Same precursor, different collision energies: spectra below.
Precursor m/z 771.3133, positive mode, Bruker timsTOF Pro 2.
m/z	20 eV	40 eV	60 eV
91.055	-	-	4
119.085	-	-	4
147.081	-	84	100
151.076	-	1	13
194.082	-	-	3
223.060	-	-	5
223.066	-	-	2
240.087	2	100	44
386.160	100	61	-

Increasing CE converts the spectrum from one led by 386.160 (C21H24NO6+) to one led by 147.081 (C10H11O+).
adduct: [2M+H]+
formula: C21H23NO6
smiles: CCOc1cc(C(=O)NC2CCCOc3ccccc32)ccc1OCC(=O)O
name: 2-{2-ethoxy-4-[(2,3,4,5-tetrahydro-1-benzoxepin-5-yl)carbamoyl]phenoxy}acetic acid
